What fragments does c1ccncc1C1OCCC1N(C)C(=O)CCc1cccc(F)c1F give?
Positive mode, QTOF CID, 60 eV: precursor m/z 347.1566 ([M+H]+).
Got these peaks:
over 30%: 148.0765 130.0658 131.0498 80.0502 103.0552 | 5 to 30%: 141.0514 [C8H7F2+] 121.0657 133.0526 [C8H7NO+] 79.0423 120.0814 118.0667 77.0396
CCS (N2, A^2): 171.6
